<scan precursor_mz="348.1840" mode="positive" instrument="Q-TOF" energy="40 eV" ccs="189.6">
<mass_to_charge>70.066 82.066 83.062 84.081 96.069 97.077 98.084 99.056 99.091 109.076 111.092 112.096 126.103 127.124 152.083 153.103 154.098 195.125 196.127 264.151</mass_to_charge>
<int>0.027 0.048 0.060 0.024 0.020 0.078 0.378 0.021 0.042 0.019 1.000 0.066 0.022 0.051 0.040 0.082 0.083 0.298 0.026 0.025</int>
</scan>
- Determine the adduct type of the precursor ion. [M+H]+
- Best-fit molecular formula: C17H22FN5O2
- Please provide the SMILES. Cc1noc(CN2CCN(CCC(=O)Nc3cccc(F)c3)CC2)n1
